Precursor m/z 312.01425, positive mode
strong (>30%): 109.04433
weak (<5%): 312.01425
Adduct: [M+H]+
Formula: C12H11BrFN3O
Name: 4-bromo-N-(4-fluorobenzyl)-1-methyl-1H-pyrazole-3-carboxamide
Smiles: Cn1cc(Br)c(C(=O)NCc2ccc(F)cc2)n1
Instrument: Orbitrap ID-X
Collision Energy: NCE 20%
